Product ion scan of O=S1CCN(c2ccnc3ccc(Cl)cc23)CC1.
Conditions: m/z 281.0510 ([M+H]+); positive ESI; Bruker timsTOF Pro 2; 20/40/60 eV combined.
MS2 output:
- Big peaks [over 30%]: 178.0419 / 205.0524 [C11H10ClN2+] / 281.0514 [C13H14ClN2OS+]
- Mid-size peaks [5 to 30%]: 77.0059 [C2H5OS+] / 102.0379 [C4H8NS+] / 143.0737 / 169.0765 [C11H9N2+] / 177.0345 / 179.0398 / 191.0374 [C10H8ClN2+] / 203.0374 [C11H8ClN2+] / 211.9934 / 237.0248 [C11H10ClN2S+]
CCS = 160.9
